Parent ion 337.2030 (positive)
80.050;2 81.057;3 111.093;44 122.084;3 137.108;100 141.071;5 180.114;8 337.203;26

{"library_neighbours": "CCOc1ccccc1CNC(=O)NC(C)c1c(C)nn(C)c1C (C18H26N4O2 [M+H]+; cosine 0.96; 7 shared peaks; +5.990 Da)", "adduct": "[M+H]+", "neutral_mass": "336.1950", "candidate_formulas": "C17H25FN4O2 (-1.3 ppm), C20H24N4O (+2.1 ppm), C10H22F2N10O (+3.3 ppm), C10H25FN10S (-3.3 ppm); 25 CHNOPSFCl formulas within 10 ppm", "formula": "C20H24N4O", "fragments": "180.114 C9H14N3O+, 137.108 C8H13N2+, 111.093 C6H11N2+", "groups": "urea; benzene ring; pyrazole", "smiles": "C(C)(NC(=O)NCc1ccc2ccccc2c1)c1c(C)nn(C)c1C", "name": "1-[(naphthalen-2-yl)methyl]-3-[1-(1,3,5-trimethyl-1H-pyrazol-4-yl)ethyl]urea", "instrument": "Bruker timsTOF Pro 2", "collision_energy": "stepped 20/40/60 eV", "ccs": "174.5"}
